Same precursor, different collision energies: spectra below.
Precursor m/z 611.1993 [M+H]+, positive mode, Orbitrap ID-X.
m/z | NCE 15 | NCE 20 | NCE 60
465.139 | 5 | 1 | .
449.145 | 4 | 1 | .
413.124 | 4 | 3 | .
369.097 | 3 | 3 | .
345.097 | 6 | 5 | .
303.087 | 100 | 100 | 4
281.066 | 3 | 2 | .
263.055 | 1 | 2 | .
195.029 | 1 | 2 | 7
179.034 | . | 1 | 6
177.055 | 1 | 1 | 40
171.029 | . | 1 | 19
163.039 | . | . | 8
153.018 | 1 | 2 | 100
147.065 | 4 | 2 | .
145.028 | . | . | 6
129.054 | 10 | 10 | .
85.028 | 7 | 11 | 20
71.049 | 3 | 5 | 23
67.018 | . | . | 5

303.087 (C16H15O6+) is most intense at low collision energy but is overtaken by 153.018 (C7H5O4+) at high collision energy.
Which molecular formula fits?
C28H34O15
Which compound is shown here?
Neohesperidin
What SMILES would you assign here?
C1(Oc2cc(O)c3c(c2)OC(c2ccc(OC)c(O)c2)CC3=O)OC(CO)C(O)C(O)C1OC1OC(C)C(O)C(O)C1O
Q: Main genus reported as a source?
Citrus
